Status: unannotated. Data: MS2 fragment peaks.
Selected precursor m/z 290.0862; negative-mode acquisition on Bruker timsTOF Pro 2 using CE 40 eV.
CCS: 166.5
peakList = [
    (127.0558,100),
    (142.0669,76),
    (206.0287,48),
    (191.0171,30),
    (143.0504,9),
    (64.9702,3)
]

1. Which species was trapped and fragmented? [M-H]-
2. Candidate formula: C15H17NO3S
3. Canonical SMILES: O=S(=O)(NCC1(O)CCC1)c1cccc2ccccc12
